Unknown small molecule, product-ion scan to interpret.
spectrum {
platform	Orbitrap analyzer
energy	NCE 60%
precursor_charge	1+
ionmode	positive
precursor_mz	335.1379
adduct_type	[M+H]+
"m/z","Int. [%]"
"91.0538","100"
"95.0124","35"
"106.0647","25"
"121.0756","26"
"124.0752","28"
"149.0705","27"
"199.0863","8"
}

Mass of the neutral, [M+H]+ basis: 335.1379 - 1.0073 = 334.1306 Da
32 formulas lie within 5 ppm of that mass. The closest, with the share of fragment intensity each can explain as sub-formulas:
C14H19N6O2P -0.3 ppm, 100%
C13H15FN8O2 +1.3 ppm, 100%
C10H16F2N8O3 -2.2 ppm, 100%
C20H18N2O3 -3.3 ppm, 100%
Fragment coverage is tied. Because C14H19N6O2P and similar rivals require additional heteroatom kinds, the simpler C20H18N2O3 is chosen (-3.3 ppm; RDBE 13).
Assign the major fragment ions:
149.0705 C8H9N2O+, loss of C12H10O2
121.0756 C7H9N2+, loss of C13H10O3
106.0647 C7H8N+, loss of C13H11NO3
95.0124 C5H3O2+, loss of C15H16N2O
91.0538 C7H7+, loss of C13H12N2O3; benzyl/tropylium
Correct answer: Cc1ccc(NC(=O)c2ccco2)cc1NC(=O)Cc1ccccc1 with formula C20H18N2O3
